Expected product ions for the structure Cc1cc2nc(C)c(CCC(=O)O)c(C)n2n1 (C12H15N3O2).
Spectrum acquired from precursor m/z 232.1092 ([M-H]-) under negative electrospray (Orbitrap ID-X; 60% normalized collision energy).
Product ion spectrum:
44.9977 (0.45) "CHO2-"
96.0562 (0.64)
130.0655 (0.27)
145.0640 (0.30) "C8H7N3-"
160.0873 (1.00) "C9H10N3-"
172.0873 (0.66) "C10H10N3-"
